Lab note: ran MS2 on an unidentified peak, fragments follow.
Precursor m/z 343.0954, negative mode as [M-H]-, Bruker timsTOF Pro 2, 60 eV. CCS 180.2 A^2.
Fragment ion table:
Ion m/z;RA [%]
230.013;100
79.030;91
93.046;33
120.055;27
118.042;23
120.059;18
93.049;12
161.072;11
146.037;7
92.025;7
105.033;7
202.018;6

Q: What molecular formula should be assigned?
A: C17H17ClN4O2
Q: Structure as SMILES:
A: CC1CCN(C(=O)c2nccnc2C(=O)Nc2ccc(Cl)cc2)C1
Q: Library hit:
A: N-(4-chlorophenyl)-3-(3-methylpyrrolidine-1-carbonyl)pyrazine-2-carboxamide
